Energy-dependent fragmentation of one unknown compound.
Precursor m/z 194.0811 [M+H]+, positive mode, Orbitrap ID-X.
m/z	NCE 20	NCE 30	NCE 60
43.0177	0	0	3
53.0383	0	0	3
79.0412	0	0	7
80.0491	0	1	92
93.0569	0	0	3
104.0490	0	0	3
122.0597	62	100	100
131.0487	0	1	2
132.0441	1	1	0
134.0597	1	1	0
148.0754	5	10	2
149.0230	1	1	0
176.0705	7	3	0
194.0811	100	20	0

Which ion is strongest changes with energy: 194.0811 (C10H12NO3+) at the low end, 122.0597 (C7H8NO+) at the high end.
{"formula": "C10H11NO3", "smiles": "O=C(O)C1CC(O)(c2cccnc2)C1"}
